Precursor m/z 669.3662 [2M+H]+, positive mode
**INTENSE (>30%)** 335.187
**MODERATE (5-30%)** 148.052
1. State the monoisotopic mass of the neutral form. 334.1794
2. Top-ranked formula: C20H22N4O
3. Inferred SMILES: CCCN(C(=O)c1ccc2nncn2c1)C1CCc2ccccc2C1
4. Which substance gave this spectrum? N-propyl-N-(1,2,3,4-tetrahydronaphthalen-2-yl)-[1,2,4]triazolo[4,3-a]pyridine-6-carboxamide
5. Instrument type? Bruker timsTOF Pro 2
6. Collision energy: 40 eV
7. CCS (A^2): 280.6
